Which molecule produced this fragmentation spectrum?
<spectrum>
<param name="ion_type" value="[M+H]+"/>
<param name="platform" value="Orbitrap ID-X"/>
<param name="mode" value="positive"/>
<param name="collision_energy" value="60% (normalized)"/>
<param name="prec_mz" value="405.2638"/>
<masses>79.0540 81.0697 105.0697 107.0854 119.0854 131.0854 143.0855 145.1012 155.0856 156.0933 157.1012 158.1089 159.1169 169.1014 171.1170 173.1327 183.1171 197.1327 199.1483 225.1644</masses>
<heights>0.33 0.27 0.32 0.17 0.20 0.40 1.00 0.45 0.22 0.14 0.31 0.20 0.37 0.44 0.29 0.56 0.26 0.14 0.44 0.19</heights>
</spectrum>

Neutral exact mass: 404.2563. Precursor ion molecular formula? C24H37O5+. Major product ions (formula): 199.1483 C15H19+; 173.1327 C13H17+; 169.1014 C13H13+; 159.1169 C12H15+; 145.1012 C11H13+; 143.0855 C11H11+; 131.0854 C10H11+; 79.0540 C6H7+. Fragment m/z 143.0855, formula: C11H11+. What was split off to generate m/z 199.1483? C9H18O5. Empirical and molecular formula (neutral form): C24H36O5. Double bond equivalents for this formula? 7. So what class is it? Delta valerolactones. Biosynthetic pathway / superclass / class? Polyketides / Cyclic polyketides / Monacolins and Monacolin derivatives. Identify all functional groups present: ester; lactone; alcohol. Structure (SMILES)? C(C)(CC)C(=O)OC1CC(C)C=C2C=CC(C)C(CCC3CC(O)CC(=O)O3)C21. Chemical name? lovastatin.
